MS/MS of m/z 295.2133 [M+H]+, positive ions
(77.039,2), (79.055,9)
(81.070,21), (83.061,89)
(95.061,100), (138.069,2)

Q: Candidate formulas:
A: C15H26N4O2 (+1.5 ppm), C14H31ClN2O2 (-4.7 ppm), C14H30O6 (+6.1 ppm), C13H25F3N4 (+9.8 ppm); 10 CHNOPSFCl formulas within 10 ppm
Q: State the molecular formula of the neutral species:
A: C15H26N4O2
Q: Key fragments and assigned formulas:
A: 95.061 C5H7N2+; 83.061 C4H7N2+; 81.070 C6H9+; 79.055 C6H7+
Q: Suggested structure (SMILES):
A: Cn1cc(CNC(=O)NC(C)(CO)C2CCCCC2)cn1
Q: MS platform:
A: Bruker timsTOF Pro 2
Q: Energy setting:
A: 60 eV
Q: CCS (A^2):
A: 169.2
